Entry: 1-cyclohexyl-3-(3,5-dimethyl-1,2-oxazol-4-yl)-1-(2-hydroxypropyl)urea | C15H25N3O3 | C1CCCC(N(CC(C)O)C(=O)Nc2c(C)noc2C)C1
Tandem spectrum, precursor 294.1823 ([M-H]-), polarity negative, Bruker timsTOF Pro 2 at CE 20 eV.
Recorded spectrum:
5–30 %: m/z 70.029; 98.024; 111.056; 250.155; 252.171
> 30 %: m/z 138.043; 138.129; 294.182
CCS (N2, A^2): 195.3
